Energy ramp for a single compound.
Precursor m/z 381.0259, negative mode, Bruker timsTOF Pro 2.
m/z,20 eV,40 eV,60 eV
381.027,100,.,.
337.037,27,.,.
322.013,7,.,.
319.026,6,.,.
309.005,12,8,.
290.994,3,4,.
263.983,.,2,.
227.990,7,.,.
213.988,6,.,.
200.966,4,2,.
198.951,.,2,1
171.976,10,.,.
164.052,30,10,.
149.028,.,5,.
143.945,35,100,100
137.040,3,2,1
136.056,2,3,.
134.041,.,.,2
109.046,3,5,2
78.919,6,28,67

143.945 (C4H3BrN-) becomes the base peak at high energy, while 381.027 (C16H15BrFN2O3-) holds that role at low energy.
{"adduct": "[M-H]-", "formula": "C16H16BrFN2O3", "smiles": "CCn1cc(Br)cc1C(=O)N(CC(=O)O)Cc1ccc(F)cc1"}
